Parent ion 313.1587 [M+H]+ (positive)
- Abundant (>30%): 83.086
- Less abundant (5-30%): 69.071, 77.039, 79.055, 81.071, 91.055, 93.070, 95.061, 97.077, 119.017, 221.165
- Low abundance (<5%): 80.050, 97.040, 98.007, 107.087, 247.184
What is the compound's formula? C15H24N2O3S
Fragmentation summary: 119.017 C4H7O2S+; 107.087 C8H11+; 97.077 C5H9N2+; 95.061 C5H7N2+; 83.086 C6H11+; 81.071 C6H9+; 79.055 C6H7+; 69.071 C5H9+
Calc. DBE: 5
Which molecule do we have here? 3-{5-[(1r,4r)-4-(propan-2-yl)cyclohexyl]-1,2,4-oxadiazol-3-yl}-1lambda6-thiolane-1,1-dione
Tentative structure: CC(C)C1CCC(c2nc(C3CCS(=O)(=O)C3)no2)CC1
MS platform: Bruker timsTOF Pro 2
CE: 60 eV
Collision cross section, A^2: 178.1
